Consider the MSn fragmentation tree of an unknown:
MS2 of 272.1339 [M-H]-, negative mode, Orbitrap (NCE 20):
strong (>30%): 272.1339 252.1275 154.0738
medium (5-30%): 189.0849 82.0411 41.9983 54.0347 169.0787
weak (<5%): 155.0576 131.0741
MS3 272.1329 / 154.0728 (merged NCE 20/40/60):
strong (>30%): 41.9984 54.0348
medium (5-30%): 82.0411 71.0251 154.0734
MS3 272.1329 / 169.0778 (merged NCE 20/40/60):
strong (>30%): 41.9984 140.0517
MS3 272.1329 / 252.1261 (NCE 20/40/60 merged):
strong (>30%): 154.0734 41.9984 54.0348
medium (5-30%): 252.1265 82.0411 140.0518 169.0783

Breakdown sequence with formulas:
C11H16F2N5O-, minus C6H8F2 gives C5H8N5O-
C11H16F2N5O-, minus C3H6FN3 gives C8H10FN2O-
C11H16F2N5O-, minus FH gives C11H15FN5O-
Anyone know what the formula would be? C11H17F2N5O
Please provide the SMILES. Cn1nncc1CNC(=O)NC1CCC(F)(F)CC1
